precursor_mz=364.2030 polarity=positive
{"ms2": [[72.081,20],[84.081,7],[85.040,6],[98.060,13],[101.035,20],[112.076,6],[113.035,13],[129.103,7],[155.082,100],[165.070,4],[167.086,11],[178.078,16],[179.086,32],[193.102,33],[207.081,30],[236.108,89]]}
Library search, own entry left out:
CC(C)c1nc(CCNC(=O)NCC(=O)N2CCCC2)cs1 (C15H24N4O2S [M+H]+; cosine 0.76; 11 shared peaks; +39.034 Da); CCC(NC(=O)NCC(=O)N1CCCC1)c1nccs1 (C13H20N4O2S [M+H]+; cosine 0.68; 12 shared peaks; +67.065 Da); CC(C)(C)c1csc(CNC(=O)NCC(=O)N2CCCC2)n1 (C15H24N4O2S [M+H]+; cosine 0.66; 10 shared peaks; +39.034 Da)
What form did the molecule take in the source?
[M+H]+
Monoisotopic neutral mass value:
363.1947
What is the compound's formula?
C22H25N3O2
Exercise: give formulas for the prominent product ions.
236.108 C16H14NO+, 193.102 C15H13+, 155.082 C7H11N2O2+
SMILES:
O=C(CNC(=O)N1CC=C(c2cccc3ccccc23)CC1)N1CCCC1
Which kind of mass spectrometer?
Bruker timsTOF Pro 2
Collision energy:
40 eV
CCS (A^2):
200.2
